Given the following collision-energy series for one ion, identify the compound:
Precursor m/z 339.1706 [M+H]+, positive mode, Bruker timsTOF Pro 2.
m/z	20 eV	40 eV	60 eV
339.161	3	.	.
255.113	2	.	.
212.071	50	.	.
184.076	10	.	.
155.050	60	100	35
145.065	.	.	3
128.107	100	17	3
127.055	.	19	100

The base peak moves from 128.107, C7H14NO+, at the lowest energy to 127.055, C10H7+, at the highest.
Assign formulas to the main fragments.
212.071 C13H10NO2+; 155.050 C11H7O+; 128.107 C7H14NO+; 127.055 C10H7+
State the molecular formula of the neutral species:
C20H22N2O3
Canonical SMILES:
O=C(NCC(=O)N1CCOCC12CCC2)c1ccc2ccccc2c1
